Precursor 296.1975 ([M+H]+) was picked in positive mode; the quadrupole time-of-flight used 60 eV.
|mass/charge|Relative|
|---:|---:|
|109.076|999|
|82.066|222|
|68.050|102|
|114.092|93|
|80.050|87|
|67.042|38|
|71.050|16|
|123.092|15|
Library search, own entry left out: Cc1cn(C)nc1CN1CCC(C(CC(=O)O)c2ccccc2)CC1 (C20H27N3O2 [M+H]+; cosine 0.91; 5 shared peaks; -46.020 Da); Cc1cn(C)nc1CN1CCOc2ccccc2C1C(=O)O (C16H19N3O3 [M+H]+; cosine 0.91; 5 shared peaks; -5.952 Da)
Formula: C15H25N3O3
Which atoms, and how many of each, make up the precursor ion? C15H26N3O3+
What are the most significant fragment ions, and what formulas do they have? 114.092 C6H12NO+; 109.076 C6H9N2+; 82.066 C5H8N+; 80.050 C5H6N+; 68.050 C4H6N+; 67.042 C4H5N+
SMILES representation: COCC1CC(OC)CN1C(=O)CCc1c(C)n[nH]c1C
